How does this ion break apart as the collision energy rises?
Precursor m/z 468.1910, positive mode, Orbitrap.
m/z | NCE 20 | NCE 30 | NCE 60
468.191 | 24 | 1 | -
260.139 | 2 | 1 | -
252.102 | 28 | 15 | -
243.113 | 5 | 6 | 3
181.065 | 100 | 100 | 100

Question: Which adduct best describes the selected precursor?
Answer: [M+H]+
Question: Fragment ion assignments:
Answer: 252.102 C16H14NO2+, 181.065 C13H9O+
Question: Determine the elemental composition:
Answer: C28H25N3O4
Question: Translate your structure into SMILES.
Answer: CCOc1ccc(-c2ccc(=O)n(CCNC(=O)C3c4ccccc4Oc4ccccc43)n2)cc1
